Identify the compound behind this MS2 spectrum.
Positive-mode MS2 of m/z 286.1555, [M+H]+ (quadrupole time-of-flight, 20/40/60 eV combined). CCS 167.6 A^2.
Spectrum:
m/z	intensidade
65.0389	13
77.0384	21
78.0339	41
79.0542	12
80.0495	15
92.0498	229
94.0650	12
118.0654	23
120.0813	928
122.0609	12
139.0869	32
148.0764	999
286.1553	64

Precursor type [M+H]+; M(neutral) = 286.1555 - 1.0073 = 285.1482 Da.
Accurate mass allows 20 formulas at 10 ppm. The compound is C16H19N3O2 (+1.7 ppm, 9 rings plus double bonds).
Interpretation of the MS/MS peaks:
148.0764 C9H10NO+, loss of C7H10N2O
139.0869 C7H11N2O+, loss of C9H9NO
120.0813 C8H10N+, loss of C8H10N2O2
92.0498 C6H6N+, loss of C10H14N2O2
78.0339 C5H4N+, loss of C11H16N2O2
Possible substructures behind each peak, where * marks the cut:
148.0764 *C(=O)CCCc1ccccn1
139.0869 *NCc1cccc(CO)n1
120.0813 *CCCc1ccccn1
92.0498 *Cc1ccccn1
This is N-{[6-(hydroxymethyl)pyridin-2-yl]methyl}-4-(pyridin-2-yl)butanamide (C16H19N3O2): O=C(CCCc1ccccn1)NCc1cccc(CO)n1
